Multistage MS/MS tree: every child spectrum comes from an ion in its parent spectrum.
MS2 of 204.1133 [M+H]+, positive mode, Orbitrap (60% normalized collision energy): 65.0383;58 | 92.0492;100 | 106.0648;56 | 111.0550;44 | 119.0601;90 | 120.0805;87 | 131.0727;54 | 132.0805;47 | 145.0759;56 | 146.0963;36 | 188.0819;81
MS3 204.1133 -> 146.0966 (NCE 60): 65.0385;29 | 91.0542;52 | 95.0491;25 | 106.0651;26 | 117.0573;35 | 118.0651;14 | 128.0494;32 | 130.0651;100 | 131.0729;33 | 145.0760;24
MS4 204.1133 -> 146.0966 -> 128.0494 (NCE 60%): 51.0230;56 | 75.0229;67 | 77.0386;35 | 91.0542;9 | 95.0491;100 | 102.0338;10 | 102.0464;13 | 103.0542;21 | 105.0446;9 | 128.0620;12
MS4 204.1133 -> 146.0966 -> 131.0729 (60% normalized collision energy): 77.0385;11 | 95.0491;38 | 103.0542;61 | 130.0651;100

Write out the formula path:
C11H14N3O+ -(CH2N2O)-> C10H12N+ -(CH6)-> C9H6N+
C11H14N3O+ -(CH2N2O)-> C10H12N+ -(CH3)-> C9H9N+
{"formula": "C11H13N3O", "class": "Benzene and substituted derivatives / Aniline and substituted anilines", "smiles": "CC1CC(=O)NN=C1c1ccc(N)cc1"}
